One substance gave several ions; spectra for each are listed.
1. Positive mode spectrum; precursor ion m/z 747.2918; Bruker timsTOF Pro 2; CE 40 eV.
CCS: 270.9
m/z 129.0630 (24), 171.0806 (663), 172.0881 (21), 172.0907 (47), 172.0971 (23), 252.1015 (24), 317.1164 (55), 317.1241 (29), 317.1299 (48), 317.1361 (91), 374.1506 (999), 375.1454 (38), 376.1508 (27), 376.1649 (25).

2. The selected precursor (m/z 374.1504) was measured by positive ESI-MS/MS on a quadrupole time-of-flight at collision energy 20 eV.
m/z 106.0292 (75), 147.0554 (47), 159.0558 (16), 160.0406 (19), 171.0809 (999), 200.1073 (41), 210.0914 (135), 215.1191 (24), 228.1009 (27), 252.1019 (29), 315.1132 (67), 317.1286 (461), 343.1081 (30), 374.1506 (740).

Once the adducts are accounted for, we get 373.1423 from 747.2918 as [2M+H]+, 373.1431 from 374.1504 as [M+H]+.
1. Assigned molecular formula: C22H19N3O3
2. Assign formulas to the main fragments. from the [2M+H]+ precursor, 374.1506 C22H20N3O3+; 171.0806 C12H11O+
3. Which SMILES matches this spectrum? COc1ccc2cc(CN(C)C(=O)c3cc(-c4cccnc4)on3)ccc2c1
